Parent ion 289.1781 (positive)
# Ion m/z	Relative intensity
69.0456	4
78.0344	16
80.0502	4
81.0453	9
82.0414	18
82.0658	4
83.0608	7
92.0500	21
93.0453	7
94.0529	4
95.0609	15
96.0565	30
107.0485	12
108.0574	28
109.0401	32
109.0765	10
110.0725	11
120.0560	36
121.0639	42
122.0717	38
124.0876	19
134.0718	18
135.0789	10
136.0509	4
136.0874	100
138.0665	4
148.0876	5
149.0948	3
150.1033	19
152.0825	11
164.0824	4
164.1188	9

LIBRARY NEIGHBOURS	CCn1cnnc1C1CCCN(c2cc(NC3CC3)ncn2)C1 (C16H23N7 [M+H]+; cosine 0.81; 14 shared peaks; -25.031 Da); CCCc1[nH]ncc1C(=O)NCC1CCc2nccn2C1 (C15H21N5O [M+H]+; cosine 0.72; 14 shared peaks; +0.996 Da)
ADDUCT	[M+H]+
NEUTRAL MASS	288.1699
FORMULA	C14H20N6O
GROUPS	methoxy, piperidine, pyrimidine
SMILES	CCn1cnnc1C1CCCN(c2nccc(OC)n2)C1
NAME	2-[3-(4-ethyl-4H-1,2,4-triazol-3-yl)piperidin-1-yl]-4-methoxypyrimidine
INSTRUMENT	Bruker timsTOF Pro 2
COLLISION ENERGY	60 eV
CCS	164.6
